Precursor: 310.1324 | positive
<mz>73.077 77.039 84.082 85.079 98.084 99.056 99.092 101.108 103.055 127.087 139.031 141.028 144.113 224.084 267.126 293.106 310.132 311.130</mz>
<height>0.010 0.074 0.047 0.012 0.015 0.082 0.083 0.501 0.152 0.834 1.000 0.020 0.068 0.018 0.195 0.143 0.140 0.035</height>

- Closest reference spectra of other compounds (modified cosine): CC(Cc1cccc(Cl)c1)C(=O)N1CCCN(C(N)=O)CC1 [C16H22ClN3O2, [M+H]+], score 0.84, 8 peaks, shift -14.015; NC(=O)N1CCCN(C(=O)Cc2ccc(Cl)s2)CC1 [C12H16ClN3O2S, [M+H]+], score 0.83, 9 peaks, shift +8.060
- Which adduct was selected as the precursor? [M+H]+
- Monoisotopic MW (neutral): 309.1244
- Candidate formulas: C12H23NO6S (+1.7 ppm), C15H20ClN3O2 (+2.3 ppm), C10H20FN5O3S (-6.4 ppm), C10H18ClF2N7 (-9.4 ppm); 33 CHNOPSFCl formulas within 10 ppm
- Formula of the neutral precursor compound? C15H20ClN3O2
- Fragment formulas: 139.031 C8H8Cl+, 127.087 C6H11N2O+, 101.108 C5H13N2+
- Structure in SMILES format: Cc1cccc(CC(=O)N2CCCN(C(N)=O)CC2)c1Cl
- Instrument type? Bruker timsTOF Pro 2
- CE: stepped 20/40/60 eV
- Collision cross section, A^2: 167.1
